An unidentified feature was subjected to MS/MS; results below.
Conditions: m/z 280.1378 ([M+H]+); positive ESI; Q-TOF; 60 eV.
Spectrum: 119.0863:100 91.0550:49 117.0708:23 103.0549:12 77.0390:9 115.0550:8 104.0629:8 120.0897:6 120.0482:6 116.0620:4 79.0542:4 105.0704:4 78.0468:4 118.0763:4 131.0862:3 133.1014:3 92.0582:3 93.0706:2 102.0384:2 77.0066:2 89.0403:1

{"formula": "C15H21NO2S", "smiles": "Cc1ccc(CCC(=O)N2CCS(=O)CC2)c(C)c1"}
